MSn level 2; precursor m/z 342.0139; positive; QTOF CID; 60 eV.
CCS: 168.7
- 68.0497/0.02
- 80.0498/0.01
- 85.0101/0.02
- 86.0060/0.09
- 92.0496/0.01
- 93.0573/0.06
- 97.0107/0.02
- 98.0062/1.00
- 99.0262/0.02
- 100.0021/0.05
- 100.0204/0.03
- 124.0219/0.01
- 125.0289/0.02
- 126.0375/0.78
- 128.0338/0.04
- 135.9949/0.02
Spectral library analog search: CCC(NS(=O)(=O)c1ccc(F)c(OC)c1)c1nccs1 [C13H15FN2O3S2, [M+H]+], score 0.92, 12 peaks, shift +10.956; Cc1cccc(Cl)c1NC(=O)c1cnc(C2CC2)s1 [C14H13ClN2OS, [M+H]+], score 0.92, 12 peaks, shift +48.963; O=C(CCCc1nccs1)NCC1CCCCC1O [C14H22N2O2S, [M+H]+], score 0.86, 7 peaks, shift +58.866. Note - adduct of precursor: [M+H]+. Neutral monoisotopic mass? 341.0059. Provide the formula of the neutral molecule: C13H12ClN3O2S2. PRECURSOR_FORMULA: C13H13ClN3O2S2+. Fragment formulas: 126.0375 C6H8NS+, 98.0062 C4H4NS+, 86.0060 C3H4NS+. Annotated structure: c1c(Cl)ccc(C#N)c1S(=O)(=O)NC(CC)c1nccs1.
